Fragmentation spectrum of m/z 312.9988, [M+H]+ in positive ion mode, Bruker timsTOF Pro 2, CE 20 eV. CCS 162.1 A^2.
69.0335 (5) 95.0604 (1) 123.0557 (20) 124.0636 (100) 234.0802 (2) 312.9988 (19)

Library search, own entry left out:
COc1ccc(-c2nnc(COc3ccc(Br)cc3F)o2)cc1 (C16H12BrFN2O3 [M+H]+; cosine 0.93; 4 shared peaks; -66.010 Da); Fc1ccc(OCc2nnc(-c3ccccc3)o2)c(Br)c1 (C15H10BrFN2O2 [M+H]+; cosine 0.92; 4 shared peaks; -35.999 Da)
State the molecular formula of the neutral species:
C12H10BrFN2O2
Any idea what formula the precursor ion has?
C12H11BrFN2O2+
Loss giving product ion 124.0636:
C6H3BrFO
Best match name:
2-[(4-bromo-2-fluorophenoxy)methyl]-5-cyclopropyl-1,3,4-oxadiazole
Deduced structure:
Fc1cc(Br)ccc1OCc1nnc(C2CC2)o1
